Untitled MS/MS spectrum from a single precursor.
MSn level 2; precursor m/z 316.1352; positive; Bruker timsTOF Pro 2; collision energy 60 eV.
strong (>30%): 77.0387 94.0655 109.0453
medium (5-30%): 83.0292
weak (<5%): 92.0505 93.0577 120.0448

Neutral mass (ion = [M+H]+): 316.1352 - 1.0073 = 315.1279 Da.
41 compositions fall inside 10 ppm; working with C18H18FNO3 (+2.7 ppm; RDBE 10).
My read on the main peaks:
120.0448 C7H6NO+, loss of C11H13FO2
109.0453 C7H6F+, loss of C11H13NO3; fluorobenzyl
94.0655 C6H8N+, loss of C12H11FO3
93.0577 C6H7N+, loss of C12H12FO3
77.0387 C6H5+, loss of C12H14FNO3; phenyl
It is propan-2-yl 4-[2-(2-fluorophenyl)acetamido]benzoate, C18H18FNO3; SMILES string c1(CC(=O)Nc2ccc(C(=O)OC(C)C)cc2)ccccc1F.
